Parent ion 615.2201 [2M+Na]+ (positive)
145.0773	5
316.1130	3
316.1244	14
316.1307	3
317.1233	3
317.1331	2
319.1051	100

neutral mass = 296.1161
formula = C17H16N2O3
smiles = C1C(=O)Nc2ccccc2C1CNC(=O)c1cccc(O)c1
instrument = Bruker timsTOF Pro 2
collision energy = 40 eV
ccs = 242.8
